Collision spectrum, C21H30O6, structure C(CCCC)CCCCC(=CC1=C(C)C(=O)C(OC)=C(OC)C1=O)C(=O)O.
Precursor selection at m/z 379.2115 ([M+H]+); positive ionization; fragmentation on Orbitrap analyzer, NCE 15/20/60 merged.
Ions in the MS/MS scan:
M/Z, RelativeIntensity
121.064, 357
181.086, 384
191.070, 347
197.081, 376
249.076, 453
303.197, 999
361.203, 474
